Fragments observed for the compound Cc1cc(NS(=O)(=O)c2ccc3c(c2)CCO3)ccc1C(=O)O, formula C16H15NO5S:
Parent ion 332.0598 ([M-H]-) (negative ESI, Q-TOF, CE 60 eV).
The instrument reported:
Weak: 118.0419 [C8H6O-],134.0377 [C8H6O2-],223.1001,288.0691 [C15H14NO3S-] | Medium: 119.0498 [C8H7O-] | Strong: 105.0577,106.0654 [C7H8N-]
Ion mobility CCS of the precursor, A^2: 178.2
